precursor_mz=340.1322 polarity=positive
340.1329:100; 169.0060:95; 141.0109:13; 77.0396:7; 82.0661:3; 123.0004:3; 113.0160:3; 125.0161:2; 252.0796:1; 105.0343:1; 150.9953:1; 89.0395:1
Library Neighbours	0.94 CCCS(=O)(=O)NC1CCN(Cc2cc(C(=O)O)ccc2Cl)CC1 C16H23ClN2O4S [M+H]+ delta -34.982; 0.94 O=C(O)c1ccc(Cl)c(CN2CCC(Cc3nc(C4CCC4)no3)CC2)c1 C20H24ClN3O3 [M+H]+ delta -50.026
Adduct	[M+H]+
Formula	C17H22ClNO4
Fragments	169.0060 C8H6ClO2+; 141.0109 C7H6ClO+; 123.0004 C7H4Cl+; 82.0661 C5H8N+; 77.0396 C6H5+
Diagnostic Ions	125.0161 = chlorobenzyl, 77.0396 = phenyl
Rdbe	7
Smiles	O1CCC(OC2CCN(Cc3cc(C(=O)O)ccc3Cl)CC2)C1
Instrument	Bruker timsTOF Pro 2
Collision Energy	20/40/60 eV combined
